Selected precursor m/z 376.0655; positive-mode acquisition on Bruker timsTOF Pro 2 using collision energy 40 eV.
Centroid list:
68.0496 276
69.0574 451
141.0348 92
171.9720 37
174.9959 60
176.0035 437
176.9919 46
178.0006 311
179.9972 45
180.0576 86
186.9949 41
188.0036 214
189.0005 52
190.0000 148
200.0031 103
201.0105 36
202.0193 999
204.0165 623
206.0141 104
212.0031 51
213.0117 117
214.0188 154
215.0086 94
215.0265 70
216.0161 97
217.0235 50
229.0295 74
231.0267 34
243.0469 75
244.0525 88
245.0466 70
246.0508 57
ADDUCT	[M+H]+
NEUTRAL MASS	375.0575
PRECURSOR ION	C15H20Cl2N3O2S+
FRAGMENTS	229.0295 C10H11Cl2N2+, 214.0188 C10H10Cl2N+, 200.0031 C9H8Cl2N+, 188.0036 C8H8Cl2N+, 180.0576 C10H11ClN+, 176.0035 C7H8Cl2N+, 69.0574 C4H7N+, 68.0496 C4H6N+
FORMULA	C15H19Cl2N3O2S
RDBE	7
GROUPS	aniline nitrogen, nitrile, sulfonamide, benzene ring, aryl chloride
SMILES	N#CCCCS(=O)(=O)N1CCCN(c2ccc(Cl)c(Cl)c2)CC1
